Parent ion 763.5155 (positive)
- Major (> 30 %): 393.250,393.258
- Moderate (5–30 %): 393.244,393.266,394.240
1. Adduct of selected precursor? [2M+Na]+
2. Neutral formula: C23H34N2O2
3. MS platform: Bruker timsTOF Pro 2
4. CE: 20 eV
5. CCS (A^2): 288.8
